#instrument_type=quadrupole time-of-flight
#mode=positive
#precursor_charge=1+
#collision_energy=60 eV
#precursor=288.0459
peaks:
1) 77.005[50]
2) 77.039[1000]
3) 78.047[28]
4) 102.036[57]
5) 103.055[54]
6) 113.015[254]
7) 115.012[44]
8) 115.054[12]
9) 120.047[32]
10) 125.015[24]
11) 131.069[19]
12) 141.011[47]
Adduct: [M+H]+
Candidate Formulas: C12H14ClNO3S (+1.2 ppm), C7H9ClF3N5O2 (-3.7 ppm), C10H13N3O3S2 (-4.2 ppm), C16H5F4N (+9.8 ppm); 46 CHNOPSFCl formulas within 10 ppm
Formula: C12H14ClNO3S
Fragments: 141.011 C7H6ClO+, 113.015 C6H6Cl+, 102.036 C4H8NS+, 77.039 C6H5+, 77.005 C2H5OS+
Diagnostic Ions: 125.015 = chlorobenzyl, 77.039 = phenyl
Smiles: O=C(O)C(c1cccc(Cl)c1)N1CCS(=O)CC1
